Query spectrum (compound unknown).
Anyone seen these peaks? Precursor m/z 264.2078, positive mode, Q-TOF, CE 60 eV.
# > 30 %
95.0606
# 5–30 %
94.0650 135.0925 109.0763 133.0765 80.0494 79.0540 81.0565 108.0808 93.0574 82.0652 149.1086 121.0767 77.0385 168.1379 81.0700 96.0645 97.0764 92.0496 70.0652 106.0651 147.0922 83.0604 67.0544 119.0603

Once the [M+H]+ adduct is accounted for, M = 264.2078 - 1.0073 = 263.2005 Da.
How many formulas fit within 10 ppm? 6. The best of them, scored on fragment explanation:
C15H25N3O +2.9 ppm, 98%
C13H30NO2P -3.4 ppm, 20%
C8H22FN9 +8.8 ppm, 27%
Of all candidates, C15H25N3O explains the product ions best (+2.9 ppm, RDBE 5).
Assign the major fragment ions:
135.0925 C8H11N2+, loss of C7H15NO
133.0765 C8H9N2+, loss of C7H17NO
109.0763 C6H9N2+, loss of C9H17NO
108.0808 C7H10N+, loss of C8H16N2O
95.0606 C5H7N2+, loss of C10H19NO
94.0650 C6H8N+, loss of C9H18N2O
81.0565 C5H7N+, loss of C10H19N2O
80.0494 C5H6N+, loss of C10H20N2O
79.0540 C6H7+, loss of C9H19N3O
Output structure Cc1cc(C2CCCN(CC3CCCCO3)C2)n[nH]1, formula C15H25N3O.
